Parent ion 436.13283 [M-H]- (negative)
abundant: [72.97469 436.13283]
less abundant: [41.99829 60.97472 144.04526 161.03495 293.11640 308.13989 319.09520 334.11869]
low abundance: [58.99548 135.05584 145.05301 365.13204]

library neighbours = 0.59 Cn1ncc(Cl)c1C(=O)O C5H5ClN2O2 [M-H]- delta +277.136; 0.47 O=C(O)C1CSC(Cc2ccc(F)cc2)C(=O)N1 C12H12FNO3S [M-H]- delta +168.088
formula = C23H23N3O4S
smiles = COc1ccc2[nH]cc(CCNC(=O)c3ccc(NC(=O)C4=CSCCO4)cc3)c2c1
name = N-(4-{[2-(5-METHOXY-1H-INDOL-3-YL)ETHYL]CARBAMOYL}PHENYL)-5,6-DIHYDRO-1,4-OXATHIINE-2-CARBOXAMIDE
instrument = Orbitrap ID-X, MSn scans merged into one pseudo-MS2
collision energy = stepped or merged NCE 20/40/45/60
